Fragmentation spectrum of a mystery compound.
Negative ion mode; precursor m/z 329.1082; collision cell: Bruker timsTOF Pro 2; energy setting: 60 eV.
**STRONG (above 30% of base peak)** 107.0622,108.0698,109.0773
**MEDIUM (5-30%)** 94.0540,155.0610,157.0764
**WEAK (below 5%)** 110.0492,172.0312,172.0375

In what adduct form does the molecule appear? [M-H]-
Write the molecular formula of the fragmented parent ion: C16H17N4O2S-
Assign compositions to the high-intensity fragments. 172.0312 C6H8N2O2S-, 109.0773 C6H9N2-, 108.0698 C6H8N2-, 107.0622 C6H7N2-, 94.0540 C5H6N2-
m/z 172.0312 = C6H8N2O2S-
What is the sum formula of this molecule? C16H18N4O2S
What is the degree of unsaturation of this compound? 10
Groups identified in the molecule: aniline nitrogen; sulfonamide; benzene ring; pyridine; pyrazole
Annotation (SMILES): Cc1nn(C)c(C)c1S(=O)(=O)Nc1ccc(C)c2ncccc12
